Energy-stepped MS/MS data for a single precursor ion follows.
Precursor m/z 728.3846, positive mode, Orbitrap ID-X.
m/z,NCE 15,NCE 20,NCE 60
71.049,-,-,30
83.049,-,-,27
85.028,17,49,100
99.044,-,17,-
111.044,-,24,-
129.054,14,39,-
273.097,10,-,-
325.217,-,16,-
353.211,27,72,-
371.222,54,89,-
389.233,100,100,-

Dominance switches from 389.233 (C23H33O5+) to 85.028 (C4H5O2+) across the collision energy range.
What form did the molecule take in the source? [M+NH4]+. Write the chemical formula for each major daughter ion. 389.233 C23H33O5+; 371.222 C23H31O4+; 353.211 C23H29O3+; 129.054 C6H9O3+; 111.044 C6H7O2+; 99.044 C5H7O2+; 85.028 C4H5O2+; 83.049 C5H7O+. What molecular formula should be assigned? C36H54O14. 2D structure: COC1C(O)C(OC2CCC3(C=O)C(CCC4C3CCC3(C)C(C5=CC(=O)OC5)CCC43O)C2)OC(C)C1OC1OC(CO)C(O)C(O)C1O. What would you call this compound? Boivinide A. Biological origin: Strophanthus boivinii, Apocynum cannabinum.
